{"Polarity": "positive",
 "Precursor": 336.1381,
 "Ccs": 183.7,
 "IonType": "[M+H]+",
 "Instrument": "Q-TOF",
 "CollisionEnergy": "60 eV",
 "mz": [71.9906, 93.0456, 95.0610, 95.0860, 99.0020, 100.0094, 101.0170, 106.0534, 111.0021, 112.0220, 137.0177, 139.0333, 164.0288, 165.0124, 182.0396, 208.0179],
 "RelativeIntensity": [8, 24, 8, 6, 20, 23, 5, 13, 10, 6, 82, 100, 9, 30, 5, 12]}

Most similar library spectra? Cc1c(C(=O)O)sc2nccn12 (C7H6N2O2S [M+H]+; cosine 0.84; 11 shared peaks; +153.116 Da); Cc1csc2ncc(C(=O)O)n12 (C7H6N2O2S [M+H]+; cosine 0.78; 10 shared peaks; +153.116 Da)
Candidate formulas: C16H21N3O3S (+1.4 ppm), C11H24F3N3OS2 (-1.4 ppm), C15H23ClFNO4 (+2.6 ppm), C13H19F6NO2 (-3.5 ppm), C13H22ClF4NO2 (+9.9 ppm); 57 CHNOPSFCl formulas within 10 ppm
What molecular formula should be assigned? C16H21N3O3S
Annotated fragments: 182.0396 C7H8N3OS+; 165.0124 C7H5N2OS+; 164.0288 C7H6N3S+; 139.0333 C6H7N2S+; 137.0177 C6H5N2S+; 95.0860 C7H11+
SMILES: Cc1c(C(=O)NC2CCCCCC2C(=O)OC)sc2nccn12
What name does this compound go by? methyl 2-{3-methylimidazo[2,1-b][1,3]thiazole-2-amido}cycloheptane-1-carboxylate
